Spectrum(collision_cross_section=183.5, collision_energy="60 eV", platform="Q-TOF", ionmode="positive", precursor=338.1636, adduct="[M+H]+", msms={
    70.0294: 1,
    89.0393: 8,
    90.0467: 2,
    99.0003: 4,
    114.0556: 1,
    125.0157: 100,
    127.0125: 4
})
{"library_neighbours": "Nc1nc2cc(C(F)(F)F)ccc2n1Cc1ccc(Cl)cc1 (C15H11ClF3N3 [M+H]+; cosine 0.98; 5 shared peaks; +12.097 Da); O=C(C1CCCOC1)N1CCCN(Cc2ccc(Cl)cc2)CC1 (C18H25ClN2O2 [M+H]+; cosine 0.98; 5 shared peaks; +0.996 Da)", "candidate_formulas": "C17H24ClN3O2 (+1.8 ppm), C12H24FN5O3S (-6.1 ppm), C9H21FN9O2P (+6.9 ppm); 38 CHNOPSFCl formulas within 10 ppm", "formula": "C17H24ClN3O2", "fragments": "125.0157 C7H6Cl+; 89.0393 C7H5+", "smiles": "O=C(NC1CCN(Cc2ccc(Cl)cc2)CC1)N1CCOCC1"}
